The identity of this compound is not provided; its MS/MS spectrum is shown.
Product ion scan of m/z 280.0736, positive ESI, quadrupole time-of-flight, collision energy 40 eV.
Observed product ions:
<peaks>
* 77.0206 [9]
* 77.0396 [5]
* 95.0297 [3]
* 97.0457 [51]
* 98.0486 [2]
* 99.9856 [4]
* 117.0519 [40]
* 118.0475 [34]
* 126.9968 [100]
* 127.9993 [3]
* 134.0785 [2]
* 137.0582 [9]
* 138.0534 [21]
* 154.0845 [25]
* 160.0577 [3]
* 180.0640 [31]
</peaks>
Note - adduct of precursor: [M+H]+
Exact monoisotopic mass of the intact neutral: 279.0653
Dominant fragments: 126.9968 C4H3N2OS+; 118.0475 C5H6F2N+; 117.0519 C6H7F2+
Can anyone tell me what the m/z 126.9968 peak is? C4H3N2OS+
What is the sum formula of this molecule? C10H12F3N3OS
Structural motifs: urea; piperidine; thiazole; trifluoromethyl
SMILES: O=C(Nc1nccs1)N1CCC(C(F)(F)F)CC1
